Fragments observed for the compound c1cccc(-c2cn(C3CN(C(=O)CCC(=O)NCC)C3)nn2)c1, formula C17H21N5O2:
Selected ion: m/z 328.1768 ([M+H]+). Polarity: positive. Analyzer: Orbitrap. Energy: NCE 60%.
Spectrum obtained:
128.070;100,
100.075;89,
72.044;68,
100.039;67,
146.071;53,
82.065;41,
56.049;38,
96.044;37,
44.013;30,
68.049;23,
83.073;20,
80.049;19
